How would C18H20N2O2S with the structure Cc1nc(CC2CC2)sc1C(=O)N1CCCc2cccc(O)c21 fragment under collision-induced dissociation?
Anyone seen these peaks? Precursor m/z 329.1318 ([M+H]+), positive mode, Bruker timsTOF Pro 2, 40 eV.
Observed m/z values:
|ProductMz|height|ion|
|---:|---:|---:|
|112.022|999|C5H6NS+|
|113.030|483|C5H7NS+|
|131.050|85|C9H7O+|
|139.046|130|C7H9NS+|
|140.017|125|C6H6NOS+|
|148.040|107|C8H6NO2+|
|148.076|248|C9H10NO+|
|152.054|135|C8H10NS+|
|153.061|111|C8H11NS+|
|154.069|468|C8H12NS+|
|176.072|191|C10H10NO2+|
|180.049|135|C9H10NOS+|
Collision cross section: 175.9
